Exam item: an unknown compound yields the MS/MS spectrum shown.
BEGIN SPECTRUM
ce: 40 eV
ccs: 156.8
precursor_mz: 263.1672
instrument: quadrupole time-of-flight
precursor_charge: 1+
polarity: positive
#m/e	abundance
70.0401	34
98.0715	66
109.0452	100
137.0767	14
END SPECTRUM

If [M+H]+ is correct, the neutral compound is 263.1672 - 1.0073 = 262.1599 Da.
With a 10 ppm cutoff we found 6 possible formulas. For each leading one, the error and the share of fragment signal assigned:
C13H26O3S -1.3 ppm, 47%
C14H19FN4 +2.1 ppm, 100%
C11H20F2N4O -2.3 ppm, 53%
C13H23FO4 +7.2 ppm, 47%
Fragment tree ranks C14H19FN4 first (+2.1 ppm, RDBE 7).
My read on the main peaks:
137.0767 C9H10F+, loss of C5H10N4
109.0452 C7H6F+, loss of C7H14N4; fluorobenzyl
98.0715 C4H8N3+, loss of C10H12FN
70.0401 C2H4N3+, loss of C12H16FN
Pieces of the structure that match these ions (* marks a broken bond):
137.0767 *C(C)Cc1ccc(F)cc1
109.0452 *Cc1ccc(F)cc1
98.0715 *c1nncn1CC
70.0401 *c1nncn1*
Confirmed: C(c1ccc(F)cc1)C(C)NCc1nncn1CC (C14H19FN4).
